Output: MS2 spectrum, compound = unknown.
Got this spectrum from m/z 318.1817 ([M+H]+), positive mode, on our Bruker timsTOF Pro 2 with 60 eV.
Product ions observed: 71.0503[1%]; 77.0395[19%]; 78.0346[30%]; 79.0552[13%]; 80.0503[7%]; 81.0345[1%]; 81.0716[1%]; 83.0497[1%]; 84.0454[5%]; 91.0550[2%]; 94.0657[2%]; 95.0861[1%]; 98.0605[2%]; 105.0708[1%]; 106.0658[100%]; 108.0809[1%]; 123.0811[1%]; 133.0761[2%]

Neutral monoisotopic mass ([M+H]+): 318.1817 - 1.0073 = 317.1744 Da
Formula: C17H23N3O3, +1.5 ppm, RDBE 8 (one of 23 candidates at 10 ppm).
Product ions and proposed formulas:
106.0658 C7H8N+, loss of C10H16N2O3
84.0454 C4H6NO+, loss of C13H18N2O2
80.0503 C5H6N+, loss of C12H18N2O3
79.0552 C6H7+, loss of C11H17N3O3
78.0346 C5H4N+, loss of C12H20N2O3
77.0395 C6H5+, loss of C11H19N3O3
It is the C17H23N3O3 compound drawn as CCc1cccnc1C(=O)NC1CCC(=O)NC1C1CCCO1.
